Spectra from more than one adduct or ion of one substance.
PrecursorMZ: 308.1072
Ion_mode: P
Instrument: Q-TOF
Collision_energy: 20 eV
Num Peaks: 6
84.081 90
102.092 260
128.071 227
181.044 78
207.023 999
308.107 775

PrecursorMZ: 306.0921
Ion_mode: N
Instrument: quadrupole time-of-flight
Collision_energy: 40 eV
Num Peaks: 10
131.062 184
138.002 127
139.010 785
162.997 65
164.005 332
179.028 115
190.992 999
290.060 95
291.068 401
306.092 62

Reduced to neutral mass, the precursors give 307.0999 from 308.1072 as [M+H]+; 307.0994 from 306.0921 as [M-H]-.
Formula: C14H17N3O3S
Fragments: from the [M+H]+ precursor, 207.023 C9H7N2O2S+; 181.044 C8H9N2OS+; 128.071 C6H10NO2+; 102.092 C5H12NO+; 84.081 C5H10N+
Name: 4-hydroxy-N-(4-methoxy-1,3-benzothiazol-2-yl)piperidine-1-carboxamide
Smiles: COc1cccc2sc(NC(=O)N3CCC(O)CC3)nc12
